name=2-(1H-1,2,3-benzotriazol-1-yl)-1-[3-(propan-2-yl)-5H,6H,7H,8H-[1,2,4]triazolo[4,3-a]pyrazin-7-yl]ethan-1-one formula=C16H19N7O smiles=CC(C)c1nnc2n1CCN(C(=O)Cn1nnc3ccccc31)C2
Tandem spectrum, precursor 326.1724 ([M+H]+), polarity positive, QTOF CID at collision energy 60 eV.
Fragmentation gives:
m/z 165.1140 [999], 138.1029 [837], 123.0769 [231], 112.0870 [209], 125.0949 [184], 96.0560 [177], 77.0387 [139], 124.0866 [136], 122.0717 [127], 97.0637 [99], 150.0899 [80], 110.0714 [78], 130.0649 [46], 149.0819 [46], 148.0869 [46], 104.0499 [45].
CCS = 171.2
